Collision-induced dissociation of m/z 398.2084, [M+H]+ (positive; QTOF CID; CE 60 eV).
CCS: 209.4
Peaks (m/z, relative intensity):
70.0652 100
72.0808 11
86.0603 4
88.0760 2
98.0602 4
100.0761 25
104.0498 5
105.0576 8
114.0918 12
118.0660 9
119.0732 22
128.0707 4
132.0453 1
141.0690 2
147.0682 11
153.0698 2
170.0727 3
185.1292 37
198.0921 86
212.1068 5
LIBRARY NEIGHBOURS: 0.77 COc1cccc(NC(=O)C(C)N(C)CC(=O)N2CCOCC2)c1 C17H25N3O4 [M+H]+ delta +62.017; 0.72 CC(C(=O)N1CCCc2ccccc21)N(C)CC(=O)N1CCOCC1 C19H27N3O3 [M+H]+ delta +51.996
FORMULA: C22H27N3O4
PRECURSOR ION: C22H28N3O4+
FRAGMENTS: 198.0921 C13H12NO+, 185.1292 C9H17N2O2+, 70.0652 C4H8N+
SMILES: c1cc(Oc2ccccc2)ccc1NC(=O)C(C)N(C)CC(=O)N1CCOCC1
